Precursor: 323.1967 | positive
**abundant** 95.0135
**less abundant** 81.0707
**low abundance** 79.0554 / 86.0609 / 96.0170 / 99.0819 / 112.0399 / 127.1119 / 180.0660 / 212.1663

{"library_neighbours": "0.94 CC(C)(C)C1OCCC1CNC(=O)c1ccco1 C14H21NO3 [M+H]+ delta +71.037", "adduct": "[M+H]+", "formula": "C17H26N2O4", "name": "N-(3-ethoxy-2,2-dimethylcyclobutyl)-4-[(furan-2-yl)formamido]butanamide", "smiles": "CCOC1CC(NC(=O)CCCNC(=O)c2ccco2)C1(C)C", "instrument": "Bruker timsTOF Pro 2", "collision_energy": "40 eV", "ccs": "183.6"}
